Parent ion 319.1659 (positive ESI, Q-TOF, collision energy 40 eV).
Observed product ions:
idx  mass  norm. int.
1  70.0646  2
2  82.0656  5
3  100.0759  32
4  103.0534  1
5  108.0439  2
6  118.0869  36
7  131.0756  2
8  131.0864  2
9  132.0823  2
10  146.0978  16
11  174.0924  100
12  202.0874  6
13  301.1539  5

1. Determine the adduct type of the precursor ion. [M+H]+
2. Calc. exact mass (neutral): 318.1580
3. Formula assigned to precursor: C17H23N2O4+
4. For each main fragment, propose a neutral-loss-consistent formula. 174.0924 C11H12NO+; 118.0869 C5H12NO2+; 100.0759 C5H10NO+
5. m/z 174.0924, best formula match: C11H12NO+
6. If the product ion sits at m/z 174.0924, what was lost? C6H11NO3
7. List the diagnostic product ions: 70.0646 = pyrrolinium (proline/pyrrolidine immonium)
8. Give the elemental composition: C17H22N2O4
9. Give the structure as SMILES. O=C1CCCN1c1cccc(CC(=O)N2CC(O)CC2CO)c1
10. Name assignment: 1-(3-{2-[(2S,4R)-4-hydroxy-2-(hydroxymethyl)pyrrolidin-1-yl]-2-oxoethyl}phenyl)pyrrolidin-2-one
